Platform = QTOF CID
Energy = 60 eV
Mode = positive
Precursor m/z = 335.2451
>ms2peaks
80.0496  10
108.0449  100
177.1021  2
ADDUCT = [M+H]+
FORMULA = C18H30N4O2
FRAGMENTS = 108.0449 C6H6NO+, 80.0496 C5H6N+
SMILES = Cn1cccc1C(=O)NC1CCN(CCC(=O)NC(C)(C)C)CC1
NAME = N-{1-[2-(tert-butylcarbamoyl)ethyl]piperidin-4-yl}-1-methyl-1H-pyrrole-2-carboxamide
